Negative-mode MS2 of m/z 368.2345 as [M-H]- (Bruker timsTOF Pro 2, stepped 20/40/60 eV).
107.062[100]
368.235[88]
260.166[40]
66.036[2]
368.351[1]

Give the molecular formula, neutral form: C22H31N3O2
Calculated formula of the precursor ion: C22H30N3O2-
Fragment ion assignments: 260.166 C16H22NO2-, 107.062 C6H7N2-
Give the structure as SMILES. Cc1cccc(NC(=O)C(NC(=O)C23CC4CC(CC(C4)C2)C3)C(C)C)n1
